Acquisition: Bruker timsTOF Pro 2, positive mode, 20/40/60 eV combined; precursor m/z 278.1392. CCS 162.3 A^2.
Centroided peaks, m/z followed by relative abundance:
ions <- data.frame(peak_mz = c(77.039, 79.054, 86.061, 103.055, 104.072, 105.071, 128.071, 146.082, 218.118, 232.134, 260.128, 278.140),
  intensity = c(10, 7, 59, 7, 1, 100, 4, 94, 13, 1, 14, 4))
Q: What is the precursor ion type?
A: [M+H]+
Q: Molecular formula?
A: C15H19NO4
Q: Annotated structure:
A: Cc1ccc(CC(=O)N2CCOCC2CC(=O)O)cc1
